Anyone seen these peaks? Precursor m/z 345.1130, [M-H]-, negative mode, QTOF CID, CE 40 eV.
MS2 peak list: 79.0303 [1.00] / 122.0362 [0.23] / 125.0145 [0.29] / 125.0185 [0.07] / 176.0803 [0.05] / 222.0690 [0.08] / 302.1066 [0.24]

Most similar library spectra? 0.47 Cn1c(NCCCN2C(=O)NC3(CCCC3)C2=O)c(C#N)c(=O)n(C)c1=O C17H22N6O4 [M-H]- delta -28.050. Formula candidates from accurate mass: C14H19F5O4 (-0.2 ppm), C17H19ClN4O2 (+1.8 ppm), C17H18F4O3 (+3.1 ppm), C15H23O7P (+6.2 ppm); 89 CHNOPSFCl formulas within 10 ppm. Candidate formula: C17H19ClN4O2. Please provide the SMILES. CC(C)(CNC(=O)c1nccnc1C(N)=O)Cc1cccc(Cl)c1.
